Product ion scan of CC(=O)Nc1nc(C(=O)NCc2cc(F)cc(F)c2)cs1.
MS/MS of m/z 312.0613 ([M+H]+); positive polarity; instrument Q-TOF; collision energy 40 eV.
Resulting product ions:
|m/z|Relative|ion|
|---|---|---|
|71.991|3||
|99.002|9||
|126.997|100|C4H3N2OS+|
|127.036|17|C7H5F2+|
|128.993|4||
|169.008|26|C6H5N2O2S+|
|227.046|3|C10H9F2N2S+|
